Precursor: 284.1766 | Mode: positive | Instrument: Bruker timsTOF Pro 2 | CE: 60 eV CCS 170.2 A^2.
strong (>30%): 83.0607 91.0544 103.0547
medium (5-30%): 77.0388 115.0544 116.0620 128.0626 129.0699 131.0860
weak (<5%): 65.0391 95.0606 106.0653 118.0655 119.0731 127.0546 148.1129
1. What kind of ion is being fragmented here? [M+H]+
2. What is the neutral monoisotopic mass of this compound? 283.1685
3. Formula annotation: C17H21N3O
4. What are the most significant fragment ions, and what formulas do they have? 131.0860 C10H11+, 129.0699 C10H9+, 116.0620 C9H8+, 115.0544 C9H7+, 103.0547 C8H7+, 91.0544 C7H7+, 83.0607 C4H7N2+, 77.0388 C6H5+
5. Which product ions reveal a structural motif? 77.0388 = phenyl
6. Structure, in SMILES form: Cc1cnn(CCC(=O)NCC2(c3ccccc3)CC2)c1
